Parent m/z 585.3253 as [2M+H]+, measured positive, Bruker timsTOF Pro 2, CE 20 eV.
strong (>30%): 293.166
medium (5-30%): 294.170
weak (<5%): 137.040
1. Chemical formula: C16H21FN2O2
2. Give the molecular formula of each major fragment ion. 293.166 C16H22FN2O2+
